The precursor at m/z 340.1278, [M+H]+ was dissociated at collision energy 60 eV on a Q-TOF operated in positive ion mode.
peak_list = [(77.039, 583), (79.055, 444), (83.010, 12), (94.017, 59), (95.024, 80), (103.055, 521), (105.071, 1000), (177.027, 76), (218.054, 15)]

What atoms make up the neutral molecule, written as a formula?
C16H16F3N3O2
Report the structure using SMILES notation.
CN(CCc1ccccc1)C(=O)c1ccc(OCC(F)(F)F)nn1
